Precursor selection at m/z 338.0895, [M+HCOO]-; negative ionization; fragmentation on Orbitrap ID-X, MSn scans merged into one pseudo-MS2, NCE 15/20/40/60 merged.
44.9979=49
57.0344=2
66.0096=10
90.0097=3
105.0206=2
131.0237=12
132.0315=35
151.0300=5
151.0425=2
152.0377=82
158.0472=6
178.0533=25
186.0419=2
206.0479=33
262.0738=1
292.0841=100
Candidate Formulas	C11H16FNO7 (+0.7 ppm), C12H12FN5O3 (-3.8 ppm), C10H11F4N5O (+4.5 ppm); 18 CHNOPSFCl formulas within 5 ppm
Formula	C12H12FN5O3
Fragments	292.0841 C12H11FN5O3-, 206.0479 C8H5FN5O-, 178.0533 C7H5FN5-, 158.0472 C7H4N5-, 152.0377 C5H3FN5-, 132.0315 C5H2N5-, 131.0237 C5HN5-
Groups	alcohol; imidazole; pyrimidine; aryl fluoride; alkyne
Name	Islatravir
Smiles	c12ncn(C3CC(O)C(C#C)(CO)O3)c1nc(F)nc2N
